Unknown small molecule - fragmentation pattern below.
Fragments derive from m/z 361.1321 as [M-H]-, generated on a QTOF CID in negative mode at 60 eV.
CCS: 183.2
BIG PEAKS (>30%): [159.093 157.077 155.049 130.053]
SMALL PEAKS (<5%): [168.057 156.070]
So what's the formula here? C17H19FN4O4
Q: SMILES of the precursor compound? CCCc1nc(C(=O)N2CCOC(C(=O)O)C2)nn1-c1ccccc1F
